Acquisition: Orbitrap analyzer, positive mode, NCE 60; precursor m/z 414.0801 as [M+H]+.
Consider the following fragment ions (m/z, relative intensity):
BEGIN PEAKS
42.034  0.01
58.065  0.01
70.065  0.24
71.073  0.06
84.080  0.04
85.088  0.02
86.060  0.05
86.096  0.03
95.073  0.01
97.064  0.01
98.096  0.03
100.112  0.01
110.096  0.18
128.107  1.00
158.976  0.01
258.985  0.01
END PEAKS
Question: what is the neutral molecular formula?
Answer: C18H21Cl2N3O2S
Question: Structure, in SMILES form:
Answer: CC1CN(CC(=O)Nc2ncc(Cc3ccc(Cl)cc3Cl)s2)CC(C)O1
